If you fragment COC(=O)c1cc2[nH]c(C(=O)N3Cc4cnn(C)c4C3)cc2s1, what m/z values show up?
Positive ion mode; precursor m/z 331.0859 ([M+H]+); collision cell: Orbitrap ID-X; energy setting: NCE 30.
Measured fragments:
95.060[35], 124.086[100], 125.071[4], 150.066[48], 163.079[2], 208.006[81], 228.059[3], 256.054[8]
